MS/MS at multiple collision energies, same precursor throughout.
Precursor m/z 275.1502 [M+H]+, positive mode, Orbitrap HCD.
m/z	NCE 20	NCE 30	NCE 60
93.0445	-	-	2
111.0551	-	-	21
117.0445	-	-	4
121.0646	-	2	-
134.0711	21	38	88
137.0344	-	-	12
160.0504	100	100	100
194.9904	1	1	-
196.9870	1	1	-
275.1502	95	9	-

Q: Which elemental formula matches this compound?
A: C14H18N4O2
Q: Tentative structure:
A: C1OCCCC1(C)NC(=O)Nc1ccn2ccnc2c1
